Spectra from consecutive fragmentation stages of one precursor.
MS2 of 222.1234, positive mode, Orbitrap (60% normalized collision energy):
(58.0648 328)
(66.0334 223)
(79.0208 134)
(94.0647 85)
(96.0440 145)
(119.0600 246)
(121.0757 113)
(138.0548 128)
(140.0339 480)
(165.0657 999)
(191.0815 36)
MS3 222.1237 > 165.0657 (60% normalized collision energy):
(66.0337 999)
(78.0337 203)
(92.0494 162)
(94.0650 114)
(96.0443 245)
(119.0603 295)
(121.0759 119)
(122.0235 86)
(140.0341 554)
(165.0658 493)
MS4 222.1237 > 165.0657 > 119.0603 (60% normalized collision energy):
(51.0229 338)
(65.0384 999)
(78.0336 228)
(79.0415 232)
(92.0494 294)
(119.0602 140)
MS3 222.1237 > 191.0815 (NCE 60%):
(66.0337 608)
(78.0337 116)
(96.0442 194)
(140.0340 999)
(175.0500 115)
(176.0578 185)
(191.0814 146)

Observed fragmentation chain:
C11H16N3O2+ -(C3H7N)-> C8H9N2O2+ -(CH2O2)-> C7H7N2+
C11H16N3O2+ -(CH5N)-> C10H11N2O2+
- So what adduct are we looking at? [M+H]+
- Empirical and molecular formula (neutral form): C11H15N3O2
- Connectivity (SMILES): CN1CCN(c2cc(C(=O)O)ccn2)CC1
